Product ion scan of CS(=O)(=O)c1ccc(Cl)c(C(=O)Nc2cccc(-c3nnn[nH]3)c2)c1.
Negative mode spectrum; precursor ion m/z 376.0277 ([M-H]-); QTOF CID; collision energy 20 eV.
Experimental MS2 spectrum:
strong [> 30 %] at m/z 376.029 [C15H11ClN5O3S-].
medium [5–30 %] at m/z 178.006,241.030,256.054,320.017.
weak [≤ 5 %] at m/z 186.042 [C8H4N5O-],188.978 [C7H6ClO2S-],220.077,284.039,333.011,348.023.
CCS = 175.8
